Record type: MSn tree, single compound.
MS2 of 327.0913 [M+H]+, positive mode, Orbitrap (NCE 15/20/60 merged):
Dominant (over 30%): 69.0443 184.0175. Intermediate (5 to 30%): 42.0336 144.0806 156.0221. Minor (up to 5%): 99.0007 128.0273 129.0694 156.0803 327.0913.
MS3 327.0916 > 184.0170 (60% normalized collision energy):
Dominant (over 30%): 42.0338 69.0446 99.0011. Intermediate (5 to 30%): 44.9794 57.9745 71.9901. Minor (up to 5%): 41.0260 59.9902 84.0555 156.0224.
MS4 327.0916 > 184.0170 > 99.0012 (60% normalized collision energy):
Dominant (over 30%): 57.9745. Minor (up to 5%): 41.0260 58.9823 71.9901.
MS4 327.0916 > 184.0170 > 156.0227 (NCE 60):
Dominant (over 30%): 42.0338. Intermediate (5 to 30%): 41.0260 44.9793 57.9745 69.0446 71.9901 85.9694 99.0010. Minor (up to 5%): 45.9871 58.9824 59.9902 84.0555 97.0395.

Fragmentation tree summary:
C16H15N4O2S+ -(C10H9N)-> C6H6N3O2S+ -(CO)-> C5H6N3OS+
1. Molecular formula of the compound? C16H14N4O2S
2. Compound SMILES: C(=O)(CSc1nc(=O)c(C)n[nH]1)Nc1ccc2ccccc2c1
